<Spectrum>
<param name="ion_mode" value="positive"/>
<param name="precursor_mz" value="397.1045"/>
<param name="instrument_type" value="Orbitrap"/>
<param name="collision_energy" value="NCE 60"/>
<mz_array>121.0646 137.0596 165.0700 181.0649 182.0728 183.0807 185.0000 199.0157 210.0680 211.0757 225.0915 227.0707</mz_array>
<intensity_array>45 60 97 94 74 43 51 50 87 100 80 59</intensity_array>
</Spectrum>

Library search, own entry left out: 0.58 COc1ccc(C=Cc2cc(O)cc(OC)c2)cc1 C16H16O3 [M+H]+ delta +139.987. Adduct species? [M+H]+. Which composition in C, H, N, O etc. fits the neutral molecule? C18H21O8P. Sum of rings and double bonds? 9. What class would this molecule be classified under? Phenylpropanoids and polyketides / Stilbenes. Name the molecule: Fosbretabulin. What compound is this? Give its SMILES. COc1ccc(C=Cc2cc(OC)c(OC)c(OC)c2)cc1OP(=O)(O)O.
